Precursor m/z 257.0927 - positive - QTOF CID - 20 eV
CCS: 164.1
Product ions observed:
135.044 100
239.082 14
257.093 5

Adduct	[M+H]+
Neutral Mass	256.0848
Candidate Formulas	C7H18ClN4O2P (-0.7 ppm), C8H18Cl2N4O (-1.3 ppm), C14H12N2O3 (+2.5 ppm), C6H17ClN6OS (-7.4 ppm), C9H12F4N2O2 (+7.5 ppm); 26 CHNOPSFCl formulas within 10 ppm
Formula	C14H12N2O3
Fragments	239.082 C14H11N2O2+; 135.044 C8H7O2+
Smiles	O=C(O)c1cccc(CNC(=O)c2ccccn2)c1
